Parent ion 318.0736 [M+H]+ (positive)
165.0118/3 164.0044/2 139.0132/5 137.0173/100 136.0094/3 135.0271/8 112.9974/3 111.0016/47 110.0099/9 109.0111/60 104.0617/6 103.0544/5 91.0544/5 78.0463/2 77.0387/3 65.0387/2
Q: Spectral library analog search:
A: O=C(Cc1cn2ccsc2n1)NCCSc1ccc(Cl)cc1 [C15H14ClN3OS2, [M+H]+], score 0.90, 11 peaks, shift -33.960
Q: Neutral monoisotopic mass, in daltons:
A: 317.0657
Q: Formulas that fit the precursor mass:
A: C7H8F5N7O2 (+1.1 ppm), C15H15N3OS2 (+2.1 ppm), C14H12ClN5O2 (-5.1 ppm), C10H15F4N3S2 (+6.2 ppm), C15H9F6N (+7.6 ppm); 66 CHNOPSFCl formulas within 10 ppm
Q: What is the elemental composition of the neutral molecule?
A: C15H15N3OS2
Q: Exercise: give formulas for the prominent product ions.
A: 137.0173 C6H5N2S+; 135.0271 C8H7S+; 109.0111 C6H5S+
Q: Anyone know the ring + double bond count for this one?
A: 10
Q: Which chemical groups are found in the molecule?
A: amide, thioether, benzene ring, imidazole, thiazole
Q: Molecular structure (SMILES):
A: O=C(Cc1cn2ccsc2n1)NCCSc1ccccc1
Q: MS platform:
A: Bruker timsTOF Pro 2
Q: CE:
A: 60 eV
Q: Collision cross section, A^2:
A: 173.9
